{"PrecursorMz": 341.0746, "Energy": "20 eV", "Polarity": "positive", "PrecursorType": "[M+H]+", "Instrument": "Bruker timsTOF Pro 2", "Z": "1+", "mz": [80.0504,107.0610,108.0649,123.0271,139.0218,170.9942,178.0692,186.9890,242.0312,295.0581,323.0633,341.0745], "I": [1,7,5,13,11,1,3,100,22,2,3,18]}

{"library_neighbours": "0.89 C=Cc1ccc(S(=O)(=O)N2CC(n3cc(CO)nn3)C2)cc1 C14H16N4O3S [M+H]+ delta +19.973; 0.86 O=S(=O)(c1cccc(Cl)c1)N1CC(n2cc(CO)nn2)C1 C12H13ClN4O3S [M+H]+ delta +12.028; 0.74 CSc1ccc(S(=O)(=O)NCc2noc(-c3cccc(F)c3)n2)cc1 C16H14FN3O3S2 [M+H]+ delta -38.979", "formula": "C13H16N4O3S2", "fragments": "323.0633 C13H15N4O2S2+, 242.0312 C10H12NO2S2+, 186.9890 C7H7O2S2+, 123.0271 C7H7S+, 107.0610 C6H7N2+", "neutral_losses": "H2O (water) to 323.0633", "smiles": "CSc1ccc(S(=O)(=O)N2CC(n3cc(CO)nn3)C2)cc1"}
